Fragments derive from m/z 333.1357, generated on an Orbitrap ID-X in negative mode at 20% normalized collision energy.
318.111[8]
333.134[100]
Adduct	[M-H]-
Neutral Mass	334.1430
Candidate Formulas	C19H18N4O2 (0.0 ppm), C15H27Cl2F3 (-3.6 ppm), C14H18F4N4O (+3.9 ppm); 29 CHNOPSFCl formulas within 5 ppm
Formula	C19H18N4O2
Neutral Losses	CH3 (a methyl radical) to 318.111
Name	pimobendan
Smiles	COc1ccc(-c2nc3ccc(C4=NNC(=O)CC4C)cc3[nH]2)cc1
